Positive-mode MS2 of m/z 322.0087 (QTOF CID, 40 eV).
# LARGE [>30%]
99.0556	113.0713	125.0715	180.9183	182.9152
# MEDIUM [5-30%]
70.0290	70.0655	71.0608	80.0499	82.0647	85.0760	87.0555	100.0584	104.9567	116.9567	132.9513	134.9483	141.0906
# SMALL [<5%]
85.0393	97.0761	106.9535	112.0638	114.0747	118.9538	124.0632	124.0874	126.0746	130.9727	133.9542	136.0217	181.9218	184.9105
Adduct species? [M+H]+
Write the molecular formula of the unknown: C10H12ClN3O3S2
Name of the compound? 1-{1-[(3-chlorothiophen-2-yl)sulfonyl]azetidin-3-yl}imidazolidin-2-one
Annotation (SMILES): O=S(=O)(c1sccc1Cl)N1CC(N2CCNC2=O)C1
